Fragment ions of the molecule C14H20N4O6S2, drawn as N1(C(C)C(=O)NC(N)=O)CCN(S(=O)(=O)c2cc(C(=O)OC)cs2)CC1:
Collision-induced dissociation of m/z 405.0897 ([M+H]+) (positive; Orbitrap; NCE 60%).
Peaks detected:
317.0625 19 C12H17N2O4S2+
113.1069 73 C6H13N2+
112.0990 21 C6H12N2+
111.0912 40 C6H11N2+
99.0913 9 C5H11N2+
97.0756 100 C5H9N2+
84.0803 34 C5H10N+
84.0678 36 C4H8N2+
83.0725 9 C5H9N+
83.0600 11 C4H7N2+
70.0647 62 C4H8N+
69.0569 15 C4H7N+
68.0491 16 C4H6N+
58.0648 75 C3H8N+
57.0570 10 C3H7N+
56.0492 14 C3H6N+
